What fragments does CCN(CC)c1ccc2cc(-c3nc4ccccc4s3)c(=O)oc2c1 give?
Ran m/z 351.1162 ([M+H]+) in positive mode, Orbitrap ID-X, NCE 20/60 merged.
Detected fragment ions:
<mz>223.045 251.064 263.064 279.059 293.051 307.054 321.070 351.116</mz>
<int>6 3 5 7 5 89 8 100</int>
